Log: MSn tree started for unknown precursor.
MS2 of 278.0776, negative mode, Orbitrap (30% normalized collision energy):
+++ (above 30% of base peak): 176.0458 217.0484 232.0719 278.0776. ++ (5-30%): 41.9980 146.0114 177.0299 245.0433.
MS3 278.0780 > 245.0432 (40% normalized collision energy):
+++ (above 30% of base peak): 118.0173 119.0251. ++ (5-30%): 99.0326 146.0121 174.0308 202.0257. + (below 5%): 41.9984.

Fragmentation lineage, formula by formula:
C12H12N3O5- -(CH5O)-> C11H7N3O4-
adduct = [M-H]-
formula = C12H13N3O5
smiles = Cc1noc2ncc(C(=O)NCC(C)(O)C(=O)O)cc12
